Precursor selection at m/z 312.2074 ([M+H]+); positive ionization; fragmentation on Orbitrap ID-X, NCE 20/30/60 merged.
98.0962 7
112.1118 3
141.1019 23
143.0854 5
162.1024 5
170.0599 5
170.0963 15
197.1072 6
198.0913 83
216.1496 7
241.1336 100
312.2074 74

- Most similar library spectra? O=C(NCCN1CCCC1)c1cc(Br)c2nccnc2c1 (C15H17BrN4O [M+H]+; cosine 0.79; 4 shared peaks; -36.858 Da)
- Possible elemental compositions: C11H27ClFN7 (+0.2 ppm), C19H25N3O (+1.2 ppm), C16H26FN3O2 (-2.5 ppm); 8 CHNOPSFCl formulas within 5 ppm
- Formula: C19H25N3O
- Fragment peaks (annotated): 241.1336 C15H17N2O+, 216.1496 C13H18N3+, 198.0913 C13H12NO+, 170.0963 C12H12N+, 141.1019 C7H13N2O+
- 2D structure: CCn1cc(-c2ccccc2)cc1C(=O)NCCN1CCCC1
- Name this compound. 1-ETHYL-4-PHENYL-N-[2-(PYRROLIDIN-1-YL)ETHYL]-1H-PYRROLE-2-CARBOXAMIDE
